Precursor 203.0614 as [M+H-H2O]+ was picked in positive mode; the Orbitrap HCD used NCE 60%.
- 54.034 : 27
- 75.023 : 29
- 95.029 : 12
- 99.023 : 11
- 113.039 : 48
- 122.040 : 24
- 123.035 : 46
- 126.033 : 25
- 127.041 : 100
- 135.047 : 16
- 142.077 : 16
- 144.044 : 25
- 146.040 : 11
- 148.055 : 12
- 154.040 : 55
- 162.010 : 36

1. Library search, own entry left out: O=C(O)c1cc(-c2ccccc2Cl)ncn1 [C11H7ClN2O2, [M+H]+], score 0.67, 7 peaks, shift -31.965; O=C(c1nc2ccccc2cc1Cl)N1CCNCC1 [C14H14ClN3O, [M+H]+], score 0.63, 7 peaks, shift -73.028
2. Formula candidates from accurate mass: C11H9FN2O2 (-0.5 ppm), C6H10ClFN6 (+3.4 ppm), C13H13ClO (-3.7 ppm), C14H8N2O (+4.7 ppm); 7 CHNOPSFCl formulas within 5 ppm
3. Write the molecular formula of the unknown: C11H9FN2O2
4. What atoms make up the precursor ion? C11H8FN2O+
5. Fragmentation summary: 146.040 C9H5FN+; 95.029 C6H4F+; 75.023 C6H3+
6. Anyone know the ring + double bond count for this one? 8
7. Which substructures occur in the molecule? carboxylic acid, benzene ring, pyrazole, aryl fluoride
8. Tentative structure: c1cc(F)ccc1-n1cc(C)c(C(=O)O)n1
